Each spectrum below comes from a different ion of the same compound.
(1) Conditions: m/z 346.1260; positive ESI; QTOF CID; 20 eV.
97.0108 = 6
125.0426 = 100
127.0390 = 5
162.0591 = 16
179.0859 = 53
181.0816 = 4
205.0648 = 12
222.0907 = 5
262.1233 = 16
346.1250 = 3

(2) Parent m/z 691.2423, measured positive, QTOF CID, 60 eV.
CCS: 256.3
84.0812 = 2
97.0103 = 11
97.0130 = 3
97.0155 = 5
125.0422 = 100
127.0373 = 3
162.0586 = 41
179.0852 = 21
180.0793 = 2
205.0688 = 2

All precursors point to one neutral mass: 345.1187 from 346.1260 as [M+H]+, 345.1175 from 691.2423 as [2M+H]+.
Q: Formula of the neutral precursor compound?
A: C14H23N3O3S2
Q: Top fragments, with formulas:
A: from the [2M+H]+ precursor, 179.0852 C6H15N2O2S+; 162.0586 C6H12NO2S+; 125.0422 C7H9S+; 97.0103 C5H5S+
Q: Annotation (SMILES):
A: CCC(NC(=O)NC1CCN(S(C)(=O)=O)CC1)c1cccs1
